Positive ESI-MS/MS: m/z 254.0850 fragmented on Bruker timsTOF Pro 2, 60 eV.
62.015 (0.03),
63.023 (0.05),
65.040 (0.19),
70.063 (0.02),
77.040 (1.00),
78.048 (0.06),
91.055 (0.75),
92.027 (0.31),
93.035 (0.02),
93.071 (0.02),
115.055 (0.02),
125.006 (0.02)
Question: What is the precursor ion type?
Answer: [M+H-NH3]+
Question: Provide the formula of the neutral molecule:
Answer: C12H18N2O3S
Question: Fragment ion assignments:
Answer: 92.027 C6H4O+; 91.055 C7H7+; 77.040 C6H5+
Question: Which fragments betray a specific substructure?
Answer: 77.040 = phenyl
Question: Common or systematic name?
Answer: 3-ethoxy-N-[(1r,3r)-3-aminocyclobutyl]benzene-1-sulfonamide
Question: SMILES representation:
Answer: CCOc1cccc(S(=O)(=O)NC2CC(N)C2)c1
